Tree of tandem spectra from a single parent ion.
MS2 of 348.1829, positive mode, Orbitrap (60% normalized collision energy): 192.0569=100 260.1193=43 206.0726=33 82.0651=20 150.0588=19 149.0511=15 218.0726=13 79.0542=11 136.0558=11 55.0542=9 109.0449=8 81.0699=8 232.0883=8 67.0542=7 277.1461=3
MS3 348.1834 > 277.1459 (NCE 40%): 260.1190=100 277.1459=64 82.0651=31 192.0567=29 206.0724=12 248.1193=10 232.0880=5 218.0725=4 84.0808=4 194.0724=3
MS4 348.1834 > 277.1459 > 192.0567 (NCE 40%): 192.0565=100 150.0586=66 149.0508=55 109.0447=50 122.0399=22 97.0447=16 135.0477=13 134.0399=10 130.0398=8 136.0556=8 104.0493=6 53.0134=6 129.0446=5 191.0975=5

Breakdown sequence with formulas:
C17H23FN5O2+ -(C3H5NO)-> C14H18FN4O+ -(C5H11N)-> C9H7FN3O+
1. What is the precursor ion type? [M+H]+
2. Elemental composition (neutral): C17H22FN5O2
3. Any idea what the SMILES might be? CCNC(=O)N1CCC(Cc2n[nH]c(=O)n2-c2ccccc2F)CC1
